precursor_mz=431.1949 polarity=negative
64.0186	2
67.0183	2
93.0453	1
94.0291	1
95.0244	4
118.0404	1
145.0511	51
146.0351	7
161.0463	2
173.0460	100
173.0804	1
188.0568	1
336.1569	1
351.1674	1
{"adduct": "[M-H]-", "formula": "C22H24N8O2", "smiles": "O=C(CCc1nnc2ccc(NCc3ccco3)nn12)N1CCN(c2ccccn2)CC1", "instrument": "Orbitrap ID-X", "collision_energy": "NCE 60"}
